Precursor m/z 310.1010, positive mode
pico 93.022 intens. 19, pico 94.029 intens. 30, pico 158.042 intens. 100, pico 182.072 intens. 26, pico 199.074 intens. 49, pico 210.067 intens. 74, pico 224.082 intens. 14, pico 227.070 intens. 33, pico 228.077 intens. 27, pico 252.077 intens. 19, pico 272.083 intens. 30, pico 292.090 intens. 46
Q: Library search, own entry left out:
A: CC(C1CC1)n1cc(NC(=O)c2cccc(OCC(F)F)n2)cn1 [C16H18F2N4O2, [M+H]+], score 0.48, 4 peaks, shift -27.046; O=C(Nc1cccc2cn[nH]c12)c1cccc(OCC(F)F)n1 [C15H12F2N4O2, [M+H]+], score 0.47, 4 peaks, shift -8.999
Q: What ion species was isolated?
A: [M+H]+
Q: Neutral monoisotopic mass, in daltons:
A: 309.0925
Q: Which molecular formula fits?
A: C14H13F2N3O3
Q: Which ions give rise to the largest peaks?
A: 292.090 C14H12F2N3O2+; 210.067 C12H8N3O+; 158.042 C7H6F2NO+
Q: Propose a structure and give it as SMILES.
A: Cc1ccc(NC(=O)c2cccc(OCC(F)F)n2)c(O)n1
Q: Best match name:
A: 6-(2,2-difluoroethoxy)-N-(2-hydroxy-6-methylpyridin-3-yl)pyridine-2-carboxamide
Q: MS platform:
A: Bruker timsTOF Pro 2
Q: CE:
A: 40 eV
Q: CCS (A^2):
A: 164.6
